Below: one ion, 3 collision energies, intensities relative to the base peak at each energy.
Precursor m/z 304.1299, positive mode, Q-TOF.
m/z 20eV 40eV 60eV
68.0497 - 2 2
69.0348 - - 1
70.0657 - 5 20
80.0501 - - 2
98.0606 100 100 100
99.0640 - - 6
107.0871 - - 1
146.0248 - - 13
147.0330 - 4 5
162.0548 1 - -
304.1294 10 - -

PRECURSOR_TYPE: [M+H]+. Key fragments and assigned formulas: 146.0248 C8H4NO2+, 98.0606 C5H8NO+, 70.0657 C4H8N+. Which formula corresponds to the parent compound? C15H17N3O4. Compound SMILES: C(=O)(COc1ccc(C#N)cc1OC)NC1CC(=O)N(C)C1.
